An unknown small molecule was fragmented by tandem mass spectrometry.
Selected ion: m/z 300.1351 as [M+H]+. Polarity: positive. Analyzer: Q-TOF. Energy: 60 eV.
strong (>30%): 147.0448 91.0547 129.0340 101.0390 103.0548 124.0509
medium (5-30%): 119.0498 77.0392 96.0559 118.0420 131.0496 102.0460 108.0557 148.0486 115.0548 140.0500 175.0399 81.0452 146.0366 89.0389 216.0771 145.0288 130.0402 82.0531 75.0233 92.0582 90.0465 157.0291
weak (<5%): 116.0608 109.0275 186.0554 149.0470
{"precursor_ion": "C16H18N3O3+", "diagnostic_ions": "91.0547 = benzyl/tropylium; 77.0392 = phenyl", "formula": "C16H17N3O3", "rdbe": "10", "groups": "amide, benzene ring, pyrazole", "smiles": "CCOc1cccc2c1OCC(C(=O)Nc1cnn(C)c1)=C2"}
